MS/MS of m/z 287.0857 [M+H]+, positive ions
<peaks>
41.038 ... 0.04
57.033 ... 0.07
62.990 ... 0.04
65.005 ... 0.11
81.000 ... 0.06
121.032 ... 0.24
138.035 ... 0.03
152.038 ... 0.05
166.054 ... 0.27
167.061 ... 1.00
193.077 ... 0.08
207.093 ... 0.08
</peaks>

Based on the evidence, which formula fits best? C12H15FN2O3S
Formula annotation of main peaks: 167.061 C8H8FN2O+, 121.032 C4H9O2S+, 65.005 CH5OS+
Count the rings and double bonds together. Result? 6
Name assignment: 4-fluoro-N-(1-methanesulfonylpropan-2-yl)-N-methyl-1,3-benzoxazol-2-amine
Please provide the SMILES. CC(CS(C)(=O)=O)N(C)c1nc2c(F)cccc2o1
Instrument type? Orbitrap ID-X
Collision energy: 45% (normalized)
